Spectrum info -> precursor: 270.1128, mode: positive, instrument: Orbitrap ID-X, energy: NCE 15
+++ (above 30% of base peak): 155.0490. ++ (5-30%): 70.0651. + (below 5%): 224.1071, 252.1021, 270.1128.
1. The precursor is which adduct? [M+H]+
2. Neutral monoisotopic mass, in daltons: 269.1052
3. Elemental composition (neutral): C16H15NO3
4. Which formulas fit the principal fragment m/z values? 155.0490 C11H7O+, 70.0651 C4H8N+
5. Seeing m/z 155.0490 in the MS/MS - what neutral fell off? C5H9NO2
6. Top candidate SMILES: c1cc(C(=O)NC2(C(=O)O)CCC2)cc2ccccc12
